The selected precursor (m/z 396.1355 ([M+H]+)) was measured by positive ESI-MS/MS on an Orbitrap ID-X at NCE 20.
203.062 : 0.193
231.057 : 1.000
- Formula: C21H18FN3O4
- What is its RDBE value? 14
- Which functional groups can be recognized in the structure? carboxylic acid; amide; benzene ring; aryl fluoride
- Tentative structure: O=C(Cn1nc(-c2ccccc2F)ccc1=O)NC(Cc1ccccc1)C(=O)O
